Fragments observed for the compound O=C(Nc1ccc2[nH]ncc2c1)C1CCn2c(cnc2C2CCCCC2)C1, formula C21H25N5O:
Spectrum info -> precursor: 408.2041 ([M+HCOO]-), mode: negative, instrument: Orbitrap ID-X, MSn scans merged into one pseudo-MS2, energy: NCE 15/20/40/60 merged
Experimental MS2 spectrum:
{"masses": [67.0187, 105.0458, 131.0488, 132.0565, 175.1237, 200.0827, 229.1344, 362.1984],
 "heights": [24, 5, 8, 65, 4, 19, 7, 100],
 "ion": ["C4H3O-", "C6H5N2-", "C7H5N3-", "C7H6N3-", "C11H15N2-", "C11H10N3O-", "C14H17N2O-", "C21H24N5O-"]}
